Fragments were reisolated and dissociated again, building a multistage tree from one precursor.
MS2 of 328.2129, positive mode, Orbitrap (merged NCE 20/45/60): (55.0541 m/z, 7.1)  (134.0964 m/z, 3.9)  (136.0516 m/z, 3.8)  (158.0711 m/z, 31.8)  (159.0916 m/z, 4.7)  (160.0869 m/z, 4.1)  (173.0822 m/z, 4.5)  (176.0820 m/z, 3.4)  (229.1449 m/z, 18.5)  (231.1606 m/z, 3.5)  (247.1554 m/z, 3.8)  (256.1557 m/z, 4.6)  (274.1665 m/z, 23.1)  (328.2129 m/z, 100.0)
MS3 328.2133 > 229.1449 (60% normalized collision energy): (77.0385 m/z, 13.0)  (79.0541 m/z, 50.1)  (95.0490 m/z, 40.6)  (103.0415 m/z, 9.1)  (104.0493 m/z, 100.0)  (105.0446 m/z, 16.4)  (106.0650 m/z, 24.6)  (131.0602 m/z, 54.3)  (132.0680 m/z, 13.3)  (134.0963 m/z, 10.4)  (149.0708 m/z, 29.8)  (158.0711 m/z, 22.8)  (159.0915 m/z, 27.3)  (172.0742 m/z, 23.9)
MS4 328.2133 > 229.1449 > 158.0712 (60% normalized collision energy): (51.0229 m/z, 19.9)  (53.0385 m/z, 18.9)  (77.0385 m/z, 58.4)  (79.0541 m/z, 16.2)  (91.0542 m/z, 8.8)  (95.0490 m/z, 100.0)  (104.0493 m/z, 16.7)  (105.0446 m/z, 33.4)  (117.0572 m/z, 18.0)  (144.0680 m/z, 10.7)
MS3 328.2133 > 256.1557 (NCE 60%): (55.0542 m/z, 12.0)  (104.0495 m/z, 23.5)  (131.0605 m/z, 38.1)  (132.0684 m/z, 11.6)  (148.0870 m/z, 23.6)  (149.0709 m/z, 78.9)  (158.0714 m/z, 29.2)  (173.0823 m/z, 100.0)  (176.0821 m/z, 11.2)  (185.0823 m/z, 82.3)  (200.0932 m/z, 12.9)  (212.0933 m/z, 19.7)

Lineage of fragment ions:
C18H26N5O+ -(C5H9NO)-> C13H17N4+ -(C4H9N)-> C9H8N3+
C18H26N5O+ -(C4H8O)-> C14H18N5+
Ion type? [M+H]+. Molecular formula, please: C18H25N5O. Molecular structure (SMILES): CCN(CC)c1nc(C(=O)NCC2CC2)nc2nc(C)cc(C)c12. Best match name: N-(CYCLOPROPYLMETHYL)-4-(DIETHYLAMINO)-5,7-DIMETHYLPYRIDO[2,3-D]PYRIMIDINE-2-CARBOXAMIDE.
